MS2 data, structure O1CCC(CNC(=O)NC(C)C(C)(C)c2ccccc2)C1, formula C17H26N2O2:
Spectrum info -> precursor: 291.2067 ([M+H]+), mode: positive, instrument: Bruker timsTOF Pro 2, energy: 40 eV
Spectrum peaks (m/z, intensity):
Large: 85.0662 / 91.0553 / 102.0924 / 105.0708
Small: 67.0557 / 79.0553 / 83.0504 / 145.1007 / 147.1174 / 190.1241
CCS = 166.7
